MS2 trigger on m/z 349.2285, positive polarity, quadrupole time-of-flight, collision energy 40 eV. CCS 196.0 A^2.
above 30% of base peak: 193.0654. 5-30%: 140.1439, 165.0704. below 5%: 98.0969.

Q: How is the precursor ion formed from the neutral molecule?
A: [M+H]+
Q: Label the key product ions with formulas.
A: 193.0654 C14H9O+; 165.0704 C13H9+; 140.1439 C9H18N+; 98.0969 C6H12N+
Q: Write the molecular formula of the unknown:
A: C23H28N2O
Q: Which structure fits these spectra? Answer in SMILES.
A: CCCCN1CCC(NC(=O)c2ccc3c(c2)Cc2ccccc2-3)CC1
Q: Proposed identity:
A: N-(1-butylpiperidin-4-yl)-9H-fluorene-2-carboxamide
